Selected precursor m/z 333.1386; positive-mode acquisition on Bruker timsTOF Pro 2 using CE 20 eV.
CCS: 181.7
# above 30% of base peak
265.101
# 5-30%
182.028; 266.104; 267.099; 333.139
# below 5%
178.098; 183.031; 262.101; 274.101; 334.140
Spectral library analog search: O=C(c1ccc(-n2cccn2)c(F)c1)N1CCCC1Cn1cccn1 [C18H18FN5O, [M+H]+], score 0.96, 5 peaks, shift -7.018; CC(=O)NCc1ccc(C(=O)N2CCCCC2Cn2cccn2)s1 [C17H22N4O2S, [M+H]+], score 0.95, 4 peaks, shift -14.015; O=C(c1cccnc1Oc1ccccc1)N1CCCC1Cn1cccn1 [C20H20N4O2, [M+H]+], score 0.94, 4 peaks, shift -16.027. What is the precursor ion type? [M+H]+. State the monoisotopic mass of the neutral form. 332.1307. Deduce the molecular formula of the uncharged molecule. C16H20N4O2S. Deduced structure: O=C(c1ccc(CNC(C)=O)s1)N1CCCC1Cn1cccn1.
